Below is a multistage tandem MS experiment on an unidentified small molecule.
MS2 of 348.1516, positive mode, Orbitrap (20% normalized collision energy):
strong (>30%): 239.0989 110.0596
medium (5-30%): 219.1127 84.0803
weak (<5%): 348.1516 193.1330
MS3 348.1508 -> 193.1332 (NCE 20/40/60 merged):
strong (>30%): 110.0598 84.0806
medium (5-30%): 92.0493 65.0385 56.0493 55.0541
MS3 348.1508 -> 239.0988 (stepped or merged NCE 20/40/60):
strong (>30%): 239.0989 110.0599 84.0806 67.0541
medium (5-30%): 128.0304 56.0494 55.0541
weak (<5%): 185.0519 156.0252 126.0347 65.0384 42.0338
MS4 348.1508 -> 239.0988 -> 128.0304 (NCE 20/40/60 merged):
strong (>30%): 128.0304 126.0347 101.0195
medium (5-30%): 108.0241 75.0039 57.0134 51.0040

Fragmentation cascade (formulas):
C18H20F2N3O2+ -(C7H3F2NO)-> C11H17N2O+
C18H20F2N3O2+ -(C6H7NO)-> C12H13F2N2O+ -(C6H9NO)-> C6H4F2N+
Adduct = [M+H]+
Formula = C18H19F2N3O2
Smiles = Cc1cccc(OC2CCN(C(=O)Nc3c(F)cccc3F)CC2)n1
